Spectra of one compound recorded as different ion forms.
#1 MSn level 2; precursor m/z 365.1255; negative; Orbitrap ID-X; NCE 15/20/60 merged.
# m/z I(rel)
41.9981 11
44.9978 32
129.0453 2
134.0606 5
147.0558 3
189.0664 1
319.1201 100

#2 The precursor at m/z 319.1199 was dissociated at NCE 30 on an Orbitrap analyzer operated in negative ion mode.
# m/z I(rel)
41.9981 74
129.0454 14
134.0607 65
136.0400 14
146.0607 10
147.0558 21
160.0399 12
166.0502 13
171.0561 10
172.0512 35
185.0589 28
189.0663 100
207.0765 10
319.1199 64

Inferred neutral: 320.1273 from 365.1255 as [M+HCOO]-; 320.1272 from 319.1199 as [M-H]-
1. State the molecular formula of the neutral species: C18H16N4O2
2. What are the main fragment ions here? from the [M-H]- precursor, 189.0663 C10H9N2O2-; 185.0589 C10H7N3O-; 172.0512 C9H6N3O-; 134.0607 C8H8NO-; 41.9981 CNO-
3. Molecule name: N-[2-(3-carbamoylphenyl)ethyl]quinoxaline-6-carboxamide
4. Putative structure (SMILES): NC(=O)c1cccc(CCNC(=O)c2ccc3nccnc3c2)c1
